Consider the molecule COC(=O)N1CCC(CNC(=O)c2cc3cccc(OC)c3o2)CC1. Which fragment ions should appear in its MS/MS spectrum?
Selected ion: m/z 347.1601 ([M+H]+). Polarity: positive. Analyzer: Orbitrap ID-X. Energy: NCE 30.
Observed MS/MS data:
mz: [82.0649, 175.0389, 192.0648, 204.0654, 315.1337]
rel_int: [5, 76, 6, 26, 100]
assignment: ["C5H8N+", "C10H7O3+", "C10H10NO3+", "C11H10NO3+", "C17H19N2O4+"]
